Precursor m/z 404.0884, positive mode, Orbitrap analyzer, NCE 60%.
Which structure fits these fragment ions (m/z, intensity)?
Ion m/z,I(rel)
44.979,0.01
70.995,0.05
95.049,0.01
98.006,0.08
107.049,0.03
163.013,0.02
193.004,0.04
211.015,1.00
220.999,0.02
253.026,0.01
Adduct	[M+H]+
Formula	C16H16F3N3O4S
Smiles	C(=O)(COc1ccccc1)NC(Nc1nc(C)cs1)(C(=O)OC)C(F)(F)F
